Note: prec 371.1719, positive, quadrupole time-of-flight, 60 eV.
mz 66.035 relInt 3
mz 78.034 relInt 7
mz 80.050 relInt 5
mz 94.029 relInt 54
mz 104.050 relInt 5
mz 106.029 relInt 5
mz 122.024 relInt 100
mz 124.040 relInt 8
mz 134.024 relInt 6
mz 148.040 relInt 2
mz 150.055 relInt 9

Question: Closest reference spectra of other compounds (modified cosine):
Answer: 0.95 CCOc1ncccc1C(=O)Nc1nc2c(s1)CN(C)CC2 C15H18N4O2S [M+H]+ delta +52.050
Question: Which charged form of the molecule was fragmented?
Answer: [M+H]+
Question: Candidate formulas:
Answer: C13H28Cl2N6O2 (-1.2 ppm), C19H22N4O4 (+1.4 ppm), C15H27FO9 (+1.9 ppm); 78 CHNOPSFCl formulas within 10 ppm
Question: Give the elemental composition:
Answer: C19H22N4O4
Question: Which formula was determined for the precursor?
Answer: C19H23N4O4+
Question: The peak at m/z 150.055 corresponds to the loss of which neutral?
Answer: C11H15N3O2
Question: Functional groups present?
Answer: amide, pyridine, pyrrolidine
Question: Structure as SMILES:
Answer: CCOc1ncccc1C(=O)N1CC2CC1C2c1ocnc1C(=O)N(C)C
